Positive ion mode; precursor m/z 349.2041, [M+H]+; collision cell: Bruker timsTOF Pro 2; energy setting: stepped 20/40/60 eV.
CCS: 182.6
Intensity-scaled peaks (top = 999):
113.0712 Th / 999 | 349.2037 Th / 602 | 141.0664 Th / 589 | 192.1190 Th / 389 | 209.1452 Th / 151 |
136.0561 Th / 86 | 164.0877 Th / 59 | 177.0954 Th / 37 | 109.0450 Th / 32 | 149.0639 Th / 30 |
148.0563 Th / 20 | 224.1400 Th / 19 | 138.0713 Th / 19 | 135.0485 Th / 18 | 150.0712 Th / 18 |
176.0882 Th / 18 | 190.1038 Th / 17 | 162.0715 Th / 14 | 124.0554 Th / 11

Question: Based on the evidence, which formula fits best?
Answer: C18H25FN4O2
Question: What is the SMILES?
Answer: Cc1cc(F)ccc1N1CCCC(NC(=O)CN2CCCNC2=O)C1
Question: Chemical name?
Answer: N-[1-(4-fluoro-2-methylphenyl)piperidin-3-yl]-2-(2-oxo-1,3-diazinan-1-yl)acetamide
